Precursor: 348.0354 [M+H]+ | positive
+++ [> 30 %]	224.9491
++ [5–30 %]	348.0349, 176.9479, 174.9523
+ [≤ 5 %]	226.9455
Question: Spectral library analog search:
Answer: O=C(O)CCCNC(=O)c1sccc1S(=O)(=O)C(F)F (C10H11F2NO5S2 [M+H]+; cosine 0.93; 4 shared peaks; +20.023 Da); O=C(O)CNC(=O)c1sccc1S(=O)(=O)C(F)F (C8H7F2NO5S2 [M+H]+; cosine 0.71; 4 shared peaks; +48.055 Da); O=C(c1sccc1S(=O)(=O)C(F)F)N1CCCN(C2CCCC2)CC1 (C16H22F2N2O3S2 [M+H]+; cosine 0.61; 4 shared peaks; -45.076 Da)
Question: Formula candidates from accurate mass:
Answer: C16H8ClF2N3O2 (+2.3 ppm), C11H13F4NO3S2 (+2.4 ppm), C9H19ClN3O3PS2 (-3.7 ppm); 112 CHNOPSFCl formulas within 10 ppm
Question: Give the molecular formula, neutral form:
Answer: C11H13F4NO3S2
Question: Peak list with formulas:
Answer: 224.9491 C6H3F2O3S2+, 176.9479 C5H2FO2S2+, 174.9523 C5H3O3S2+
Question: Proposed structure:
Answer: O=C(c1sccc1S(=O)(=O)C(F)F)N(CCC)CC(F)F
Question: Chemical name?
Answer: N-(2,2-difluoroethyl)-3-difluoromethanesulfonyl-N-propylthiophene-2-carboxamide
Question: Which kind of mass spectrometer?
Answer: Bruker timsTOF Pro 2
Question: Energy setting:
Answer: 20 eV
Question: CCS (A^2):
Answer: 161.5
